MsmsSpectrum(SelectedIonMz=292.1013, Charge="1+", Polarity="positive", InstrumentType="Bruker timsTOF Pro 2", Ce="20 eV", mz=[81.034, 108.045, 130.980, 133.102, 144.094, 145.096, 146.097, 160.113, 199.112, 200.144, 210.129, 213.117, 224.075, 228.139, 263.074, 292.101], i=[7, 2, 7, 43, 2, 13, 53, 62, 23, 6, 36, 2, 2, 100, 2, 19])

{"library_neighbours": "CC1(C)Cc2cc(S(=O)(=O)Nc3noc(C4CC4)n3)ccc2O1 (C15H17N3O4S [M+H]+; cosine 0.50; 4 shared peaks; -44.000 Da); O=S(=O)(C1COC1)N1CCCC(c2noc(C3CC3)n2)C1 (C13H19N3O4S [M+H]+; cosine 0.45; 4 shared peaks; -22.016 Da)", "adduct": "[M+H]+", "neutral_mass": "291.0929", "formula": "C15H17NO3S", "precursor_ion": "C15H18NO3S+", "groups": "sulfonamide; benzene ring; furan", "name": "2-(furan-2-sulfonyl)-5,7-dimethyl-1,2,3,4-tetrahydroisoquinoline", "smiles": "Cc1cc(C)c2c(c1)CN(S(=O)(=O)c1ccco1)CC2"}
